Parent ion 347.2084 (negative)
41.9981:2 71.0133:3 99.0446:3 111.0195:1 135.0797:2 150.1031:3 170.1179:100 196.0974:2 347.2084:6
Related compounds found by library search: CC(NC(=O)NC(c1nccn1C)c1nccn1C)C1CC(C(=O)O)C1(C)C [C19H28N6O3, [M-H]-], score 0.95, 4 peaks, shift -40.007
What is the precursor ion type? [M-H]-
Which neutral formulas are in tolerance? C18H28N4O3 (-1.3 ppm), C13H28F4N4O2 (+2.4 ppm), C17H32O7 (+2.5 ppm), C11H25FN10O2 (+3.1 ppm), C15H29FN4O4 (-4.6 ppm); 11 CHNOPSFCl formulas within 5 ppm
Deduce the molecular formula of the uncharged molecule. C18H28N4O3
Major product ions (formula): 170.1179 C9H16NO2-; 71.0133 C3H3O2-
Note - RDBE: 7
SMILES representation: Cc1ccc(NC(=O)NC(C)C2CC(C(=O)O)C2(C)C)c(N(C)C)n1
Instrument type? Orbitrap ID-X
Which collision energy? merged NCE 20/30/60
